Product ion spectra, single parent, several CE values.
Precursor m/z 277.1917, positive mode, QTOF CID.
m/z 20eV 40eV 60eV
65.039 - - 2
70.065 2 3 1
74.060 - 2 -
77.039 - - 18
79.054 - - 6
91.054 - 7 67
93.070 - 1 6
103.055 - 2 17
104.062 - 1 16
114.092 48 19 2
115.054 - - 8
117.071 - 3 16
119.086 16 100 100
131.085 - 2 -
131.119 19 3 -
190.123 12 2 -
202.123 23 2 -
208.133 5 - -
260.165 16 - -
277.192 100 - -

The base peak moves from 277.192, C16H25N2O2+, at the lowest energy to 119.086, C9H11+, at the highest.
1. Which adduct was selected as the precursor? [M+H]+
2. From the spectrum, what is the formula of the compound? C16H24N2O2
3. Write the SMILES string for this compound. Cc1ccc(C)c(CC(=O)N2CCOC(C(C)N)C2)c1
